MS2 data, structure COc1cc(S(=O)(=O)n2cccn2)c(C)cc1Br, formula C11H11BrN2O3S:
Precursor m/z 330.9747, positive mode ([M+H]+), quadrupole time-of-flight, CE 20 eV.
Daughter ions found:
262.9377 27
226.9805 6
198.9759 100
